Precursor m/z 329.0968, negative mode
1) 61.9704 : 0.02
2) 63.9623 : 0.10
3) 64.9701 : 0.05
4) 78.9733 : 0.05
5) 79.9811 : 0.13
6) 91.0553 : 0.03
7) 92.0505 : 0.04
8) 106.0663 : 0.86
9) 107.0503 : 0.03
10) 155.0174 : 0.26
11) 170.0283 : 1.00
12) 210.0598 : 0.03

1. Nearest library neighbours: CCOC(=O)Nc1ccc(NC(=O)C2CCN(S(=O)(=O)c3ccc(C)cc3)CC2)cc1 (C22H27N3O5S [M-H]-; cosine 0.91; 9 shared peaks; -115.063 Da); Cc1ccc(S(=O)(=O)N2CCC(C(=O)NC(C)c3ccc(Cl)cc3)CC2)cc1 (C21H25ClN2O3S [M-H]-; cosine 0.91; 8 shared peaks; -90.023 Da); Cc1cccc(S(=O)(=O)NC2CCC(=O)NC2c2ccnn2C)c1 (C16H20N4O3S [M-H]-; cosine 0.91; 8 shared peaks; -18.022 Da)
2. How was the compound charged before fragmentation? [M-H]-
3. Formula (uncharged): C17H18N2O3S
4. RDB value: 10
5. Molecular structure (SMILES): Cc1ccc(S(=O)(=O)NC2CC(=O)N(c3ccccc3)C2)cc1
6. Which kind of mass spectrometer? Orbitrap ID-X
7. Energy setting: 60% (normalized)
